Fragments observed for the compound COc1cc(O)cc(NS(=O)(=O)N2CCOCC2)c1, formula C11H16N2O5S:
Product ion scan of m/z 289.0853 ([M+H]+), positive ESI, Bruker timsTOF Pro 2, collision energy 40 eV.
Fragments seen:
Masse 78.0348 Int. 13; Masse 80.0510 Int. 11; Masse 83.0506 Int. 9; Masse 86.0613 Int. 17; Masse 88.0771 Int. 20;
Masse 95.0373 Int. 20; Masse 106.0300 Int. 18; Masse 108.0453 Int. 36; Masse 109.0538 Int. 10; Masse 110.0614 Int. 100;
Masse 111.0457 Int. 88; Masse 123.0331 Int. 8; Masse 138.0559 Int. 39; Masse 139.0644 Int. 46; Masse 156.0112 Int. 9;
Masse 184.0067 Int. 12
